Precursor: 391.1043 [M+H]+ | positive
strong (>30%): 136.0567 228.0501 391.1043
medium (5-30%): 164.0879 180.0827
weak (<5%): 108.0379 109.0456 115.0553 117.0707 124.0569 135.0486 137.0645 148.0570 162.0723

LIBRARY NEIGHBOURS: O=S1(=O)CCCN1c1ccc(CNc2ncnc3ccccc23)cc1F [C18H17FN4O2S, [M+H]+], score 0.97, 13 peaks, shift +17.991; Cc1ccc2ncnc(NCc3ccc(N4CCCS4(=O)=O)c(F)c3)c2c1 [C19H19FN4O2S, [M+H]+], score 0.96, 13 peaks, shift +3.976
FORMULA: C18H16F2N4O2S
FRAGMENTS: 228.0501 C10H11FNO2S+
GROUPS: aniline nitrogen, sulfonamide, benzene ring, pyrimidine, aryl fluoride
SMILES: O=S1(=O)CCCN1c1ccc(CNc2ncnc3ccc(F)cc23)cc1F
INSTRUMENT: Bruker timsTOF Pro 2
COLLISION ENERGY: stepped 20/40/60 eV
CCS: 187.9
